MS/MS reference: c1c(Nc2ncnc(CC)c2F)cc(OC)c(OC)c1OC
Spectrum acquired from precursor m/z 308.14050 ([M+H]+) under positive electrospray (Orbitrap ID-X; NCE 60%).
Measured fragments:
High, 30-100%: 126.05831,278.09312,218.10841,167.06117,262.09790,274.09826,249.09036,246.10309,250.09795,292.10889,204.09251,247.11098,142.07722,234.10332,232.08765,190.07702
